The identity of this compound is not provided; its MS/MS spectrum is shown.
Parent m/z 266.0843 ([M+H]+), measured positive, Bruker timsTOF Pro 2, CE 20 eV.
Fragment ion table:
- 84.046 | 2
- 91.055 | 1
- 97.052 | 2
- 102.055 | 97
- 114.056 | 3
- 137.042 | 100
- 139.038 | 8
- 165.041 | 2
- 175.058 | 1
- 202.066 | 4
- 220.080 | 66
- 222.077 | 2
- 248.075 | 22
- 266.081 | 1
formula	C13H15NO3S
smiles	Cc1ccccc1SCC(=O)NC1(C(=O)O)CC1
name	1-{2-[(2-methylphenyl)sulfanyl]acetamido}cyclopropane-1-carboxylic acid
